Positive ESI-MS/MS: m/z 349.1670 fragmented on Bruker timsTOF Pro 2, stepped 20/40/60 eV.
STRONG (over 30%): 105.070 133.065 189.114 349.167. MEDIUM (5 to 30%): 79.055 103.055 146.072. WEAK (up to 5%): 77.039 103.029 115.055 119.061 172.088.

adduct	[M+H]+
formula	C20H20N4O2
groups	amide; aniline nitrogen; nitrile; benzene ring; pyridine; piperazine
smiles	N#Cc1ccnc(N2CCN(C(=O)C3CCOc4ccccc43)CC2)c1
